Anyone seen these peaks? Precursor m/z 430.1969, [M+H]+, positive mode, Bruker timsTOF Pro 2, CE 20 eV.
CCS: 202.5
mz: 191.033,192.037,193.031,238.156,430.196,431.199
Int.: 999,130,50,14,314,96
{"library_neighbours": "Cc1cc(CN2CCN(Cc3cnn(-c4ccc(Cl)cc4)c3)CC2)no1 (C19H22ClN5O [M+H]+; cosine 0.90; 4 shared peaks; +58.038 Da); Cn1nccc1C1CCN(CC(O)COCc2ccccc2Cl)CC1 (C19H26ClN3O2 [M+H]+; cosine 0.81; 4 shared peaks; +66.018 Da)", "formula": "C23H28FN3O2S", "smiles": "C1CCN(C(C)=O)CC1C(=O)N1CCN(Cc2ccc(-c3cccc(F)c3)s2)CC1"}
